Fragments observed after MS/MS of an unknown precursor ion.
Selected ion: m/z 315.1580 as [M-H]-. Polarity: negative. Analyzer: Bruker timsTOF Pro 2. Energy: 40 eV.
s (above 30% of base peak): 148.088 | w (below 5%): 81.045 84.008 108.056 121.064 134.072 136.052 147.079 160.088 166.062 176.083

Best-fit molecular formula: C15H20N6O2
Proposed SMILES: Cn1nccc1C(=O)NCC1CCC(c2nc(C3CC3)n[nH]2)O1
Exam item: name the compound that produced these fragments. N-{[(2R,5S)-5-(3-cyclopropyl-1H-1,2,4-triazol-5-yl)oxolan-2-yl]methyl}-1-methyl-1H-pyrazole-5-carboxamide
